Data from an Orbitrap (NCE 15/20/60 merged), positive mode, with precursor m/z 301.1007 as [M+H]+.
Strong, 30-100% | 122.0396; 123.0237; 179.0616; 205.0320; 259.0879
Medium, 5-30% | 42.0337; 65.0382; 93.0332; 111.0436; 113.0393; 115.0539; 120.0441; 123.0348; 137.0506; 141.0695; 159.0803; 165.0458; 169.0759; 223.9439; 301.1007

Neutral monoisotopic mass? 300.0932
Precursor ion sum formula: C16H17N2O2S+
Annotate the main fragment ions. 205.0320 C11H9O2S+
m/z 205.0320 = C11H9O2S+
Lost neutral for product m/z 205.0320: C5H8N2
Which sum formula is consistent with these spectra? C16H16N2O2S
Compute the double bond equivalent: 10
Functional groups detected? benzene ring, pyrazole
Compound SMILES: Cc1ccc2cc(S(=O)(=O)n3nc(C)cc3C)ccc2c1
